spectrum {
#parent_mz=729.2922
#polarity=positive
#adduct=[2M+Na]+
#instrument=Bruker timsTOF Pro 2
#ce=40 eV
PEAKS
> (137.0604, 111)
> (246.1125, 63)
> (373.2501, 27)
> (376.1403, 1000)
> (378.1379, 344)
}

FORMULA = C17H24ClN3O3
SMILES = CCOc1ccc(Cl)cc1CCNC(=O)N1CCCN(C)C(=O)C1
NAME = N-[2-(5-chloro-2-ethoxyphenyl)ethyl]-4-methyl-3-oxo-1,4-diazepane-1-carboxamide
